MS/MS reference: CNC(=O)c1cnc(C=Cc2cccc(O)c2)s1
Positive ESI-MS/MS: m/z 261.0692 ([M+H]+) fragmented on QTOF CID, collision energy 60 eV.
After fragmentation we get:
abundant (> 30 %): 91.055 [C7H7+] 115.055. less abundant (5–30 %): 65.039 [C5H5+] 77.039 [C6H5+] 86.006 [C3H4NS+] 89.039 [C7H5+] 98.006 101.039 [C8H5+] 102.047 [C8H6+] 103.055 [C8H7+] 117.058 118.065 128.051 131.050 160.022 170.061 173.029 [C10H7NS+] 174.037 [C10H8NS+] 186.038 [C11H8NS+] 189.024.
